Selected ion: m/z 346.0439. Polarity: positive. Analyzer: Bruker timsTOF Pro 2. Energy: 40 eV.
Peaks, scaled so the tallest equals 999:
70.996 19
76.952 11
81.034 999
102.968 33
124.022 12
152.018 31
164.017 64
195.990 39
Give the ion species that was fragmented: [M+H]+. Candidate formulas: C14H11N5O2S2 (+3.5 ppm), C9H3F4N9O2 (+5.9 ppm), C8H7F4N5O6 (+9.8 ppm); 118 CHNOPSFCl formulas within 10 ppm. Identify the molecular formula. C14H11N5O2S2. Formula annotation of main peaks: 195.990 C8H6NOS2+, 164.017 C8H6NOS+, 152.018 C7H6NOS+, 81.034 C5H5O+. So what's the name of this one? 1-[(furan-2-yl)methyl]-5-({[2-(furan-3-yl)-1,3-thiazol-4-yl]methyl}sulfanyl)-1H-1,2,3,4-tetrazole. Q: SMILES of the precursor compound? c1coc(Cn2nnnc2SCc2csc(-c3ccoc3)n2)c1.
